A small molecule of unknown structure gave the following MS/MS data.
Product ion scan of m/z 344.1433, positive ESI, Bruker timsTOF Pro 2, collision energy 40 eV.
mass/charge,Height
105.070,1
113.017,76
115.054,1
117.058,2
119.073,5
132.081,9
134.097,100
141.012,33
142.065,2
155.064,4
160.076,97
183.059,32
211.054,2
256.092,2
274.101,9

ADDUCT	[M+H]+
FORMULA	C18H21N3O2S
GROUPS	amide; benzene ring; thiazole
SMILES	Cc1cccc2c1CCN2C(=O)Cc1csc(NC(=O)C(C)C)n1
